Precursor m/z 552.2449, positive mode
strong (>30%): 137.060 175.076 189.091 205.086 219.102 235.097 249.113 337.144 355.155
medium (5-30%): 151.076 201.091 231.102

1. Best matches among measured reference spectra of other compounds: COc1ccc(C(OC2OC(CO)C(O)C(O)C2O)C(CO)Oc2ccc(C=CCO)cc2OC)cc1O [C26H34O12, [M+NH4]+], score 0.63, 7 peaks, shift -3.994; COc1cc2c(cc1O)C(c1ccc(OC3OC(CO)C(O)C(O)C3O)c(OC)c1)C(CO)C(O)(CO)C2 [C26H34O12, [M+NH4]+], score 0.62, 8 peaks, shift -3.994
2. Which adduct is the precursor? [M+NH4]+
3. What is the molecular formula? C27H34O11
4. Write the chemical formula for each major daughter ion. 355.155 C21H23O5+; 337.144 C21H21O4+; 249.113 C14H17O4+; 235.097 C13H15O4+; 189.091 C12H13O2+
5. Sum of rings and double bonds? 11
6. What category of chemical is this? Lignans, neolignans and related compounds / Lignan glycosides
7. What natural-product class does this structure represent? Shikimates and Phenylpropanoids / Lignans / Furofuranoid lignans
8. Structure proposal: COc1cc(C2OCC3C(c4ccc(OC5OC(CO)C(O)C(O)C5O)c(OC)c4)OCC23)ccc1OC
9. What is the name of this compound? Phillyrin
10. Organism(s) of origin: Forsythia suspensa, Phillyrea latifolia, Forsythia koreana, Bupleurum wenchuanense, among others
11. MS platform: Orbitrap ID-X
12. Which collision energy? NCE 20
